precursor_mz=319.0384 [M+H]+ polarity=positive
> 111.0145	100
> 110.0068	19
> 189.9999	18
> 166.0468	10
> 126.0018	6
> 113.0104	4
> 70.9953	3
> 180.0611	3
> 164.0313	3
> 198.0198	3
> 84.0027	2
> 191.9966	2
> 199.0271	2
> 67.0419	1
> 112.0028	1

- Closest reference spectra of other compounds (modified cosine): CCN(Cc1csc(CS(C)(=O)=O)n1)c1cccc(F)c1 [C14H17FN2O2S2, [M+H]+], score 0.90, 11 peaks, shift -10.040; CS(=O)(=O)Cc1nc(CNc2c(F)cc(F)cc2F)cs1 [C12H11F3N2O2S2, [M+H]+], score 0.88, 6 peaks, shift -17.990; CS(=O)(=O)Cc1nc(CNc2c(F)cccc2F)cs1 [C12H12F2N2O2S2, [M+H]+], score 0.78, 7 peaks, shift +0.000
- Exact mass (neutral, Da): 318.0308
- Molecular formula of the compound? C12H12F2N2O2S2
- Precursor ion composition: C12H13F2N2O2S2+
- Top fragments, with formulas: 189.9999 C6H8NO2S2+
- Functional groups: sulfone, aniline nitrogen, benzene ring, thiazole, aryl fluoride
- Name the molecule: 3,4-difluoro-N-{[2-(methanesulfonylmethyl)-1,3-thiazol-4-yl]methyl}aniline
- SMILES: C(Nc1ccc(F)c(F)c1)c1csc(CS(C)(=O)=O)n1
- MS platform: Bruker timsTOF Pro 2
- Energy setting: 40 eV
- CCS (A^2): 165.6
